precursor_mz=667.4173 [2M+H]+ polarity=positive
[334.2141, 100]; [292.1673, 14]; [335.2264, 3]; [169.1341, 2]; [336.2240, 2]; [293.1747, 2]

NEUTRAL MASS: 333.2052
FORMULA: C18H27N3O3
FRAGMENTS: 334.2141 C18H28N3O3+; 292.1673 C15H22N3O3+
SMILES: CC(C)Oc1cncc(C(=O)N2CCC(N3CCOCC3)C2C)c1
INSTRUMENT: Bruker timsTOF Pro 2
COLLISION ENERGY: 40 eV
CCS: 274.3
